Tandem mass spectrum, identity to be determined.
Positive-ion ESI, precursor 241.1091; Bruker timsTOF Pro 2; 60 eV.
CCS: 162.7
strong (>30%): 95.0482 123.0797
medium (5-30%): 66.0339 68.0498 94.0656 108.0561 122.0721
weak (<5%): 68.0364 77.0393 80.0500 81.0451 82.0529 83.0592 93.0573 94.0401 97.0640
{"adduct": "[M+H]+", "neutral_mass": "240.1011", "precursor_ion": "C13H13N4O+", "fragments": "122.0721 C6H8N3+, 108.0561 C5H6N3+, 95.0482 C6H7O+", "formula": "C13H12N4O", "rdbe": "10", "groups": "nitrile, benzene ring", "smiles": "N#Cc1ccc(OCc2nnc3n2CCC3)cc1", "name": "4-({5H,6H,7H-pyrrolo[2,1-c][1,2,4]triazol-3-yl}methoxy)benzonitrile"}
